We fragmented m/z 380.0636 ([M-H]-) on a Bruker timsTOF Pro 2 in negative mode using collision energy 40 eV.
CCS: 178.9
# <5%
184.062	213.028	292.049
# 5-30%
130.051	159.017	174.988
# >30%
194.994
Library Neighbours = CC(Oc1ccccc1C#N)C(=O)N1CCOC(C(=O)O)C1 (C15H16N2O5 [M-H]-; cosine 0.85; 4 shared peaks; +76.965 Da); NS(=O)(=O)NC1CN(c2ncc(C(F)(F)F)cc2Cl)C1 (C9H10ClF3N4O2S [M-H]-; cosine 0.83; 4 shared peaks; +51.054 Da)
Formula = C14H15ClF3N3O4
Name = 4-(3-{[3-chloro-5-(trifluoromethyl)pyridin-2-yl]amino}propanoyl)morpholine-2-carboxylic acid
Smiles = O=C(O)C1CN(C(=O)CCNc2ncc(C(F)(F)F)cc2Cl)CCO1
